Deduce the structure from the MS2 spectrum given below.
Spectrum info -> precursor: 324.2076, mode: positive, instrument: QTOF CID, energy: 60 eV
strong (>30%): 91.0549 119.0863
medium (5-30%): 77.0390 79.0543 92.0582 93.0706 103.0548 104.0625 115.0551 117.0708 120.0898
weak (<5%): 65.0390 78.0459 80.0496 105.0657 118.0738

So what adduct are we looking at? [M+H]+
Provide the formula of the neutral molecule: C20H25N3O
Q: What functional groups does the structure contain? amide; tertiary amine; benzene ring; pyridine
Give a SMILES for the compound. Cc1ccc(CN2CCCN(C(=O)c3ccncc3)CC2)c(C)c1
